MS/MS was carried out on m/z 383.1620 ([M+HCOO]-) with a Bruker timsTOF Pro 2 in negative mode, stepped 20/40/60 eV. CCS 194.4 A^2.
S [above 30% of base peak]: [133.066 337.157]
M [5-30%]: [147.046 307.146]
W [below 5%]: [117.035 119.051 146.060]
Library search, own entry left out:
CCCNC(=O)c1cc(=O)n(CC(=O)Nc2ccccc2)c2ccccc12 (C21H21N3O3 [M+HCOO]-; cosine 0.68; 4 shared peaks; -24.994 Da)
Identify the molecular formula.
C20H22N2O3
Which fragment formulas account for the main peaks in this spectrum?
337.157 C20H21N2O3-, 307.146 C19H19N2O2-, 147.046 C9H7O2-, 133.066 C9H9O-
Neutral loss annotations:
CH2O2 (formic acid from the adduct) to 337.157
Assigned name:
N-{[3-(ethylcarbamoyl)phenyl]methyl}-3,4-dihydro-2H-1-benzopyran-3-carboxamide
Write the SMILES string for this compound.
CCNC(=O)c1cccc(CNC(=O)C2COc3ccccc3C2)c1
